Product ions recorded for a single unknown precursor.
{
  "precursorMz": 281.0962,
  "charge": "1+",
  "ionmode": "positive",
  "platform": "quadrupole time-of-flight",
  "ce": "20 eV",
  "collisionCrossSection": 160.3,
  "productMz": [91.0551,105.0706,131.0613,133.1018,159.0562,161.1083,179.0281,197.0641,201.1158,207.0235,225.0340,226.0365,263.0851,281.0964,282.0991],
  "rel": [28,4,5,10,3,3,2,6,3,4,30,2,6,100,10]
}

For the [M+H]+ case the neutral comes to 281.0962 - 1.0073 = 280.0889 Da.
With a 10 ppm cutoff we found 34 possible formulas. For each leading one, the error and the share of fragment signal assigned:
C21H12O +0.4 ppm, 65%
C11H10F2N6O +1.8 ppm, 69%
C13H16N2O3S +2.7 ppm, 84%
C11H18FO5P +4.8 ppm, 68%
Result: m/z 133.1018 explained (C10H13+, C13H16N2O3S); not explained (C11H10F2N6O).
Assigned: C13H16N2O3S; ppm error +2.7; rings + double bonds 7.
With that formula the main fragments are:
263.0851 C13H15N2O2S+, loss of water (H2O)
225.0340 C9H9N2O3S+, loss of butene (C4H8)
207.0235 C9H7N2O2S+, loss of C4H10O
197.0641 C10H13O2S+, loss of C3H4N2O
133.1018 C10H13+, loss of C3H4N2O3S
Fragment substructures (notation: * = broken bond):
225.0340 *c1ccccc1S(=O)(=O)Nc1ccon1
197.0641 *S(=O)(=O)c1ccccc1C(C)(C)C
133.1018 *c1ccccc1C(C)(C)C
The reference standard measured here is 2-tert-butyl-N-(1,2-oxazol-3-yl)benzene-1-sulfonamide, C13H16N2O3S, CC(C)(C)c1ccccc1S(=O)(=O)Nc1ccon1.
